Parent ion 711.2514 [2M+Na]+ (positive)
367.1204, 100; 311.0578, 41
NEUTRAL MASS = 344.1307
FORMULA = C17H20N4O2S
PRECURSOR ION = C34H40N8NaO4S2+
INSTRUMENT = Bruker timsTOF Pro 2
COLLISION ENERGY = 40 eV
CCS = 271.1
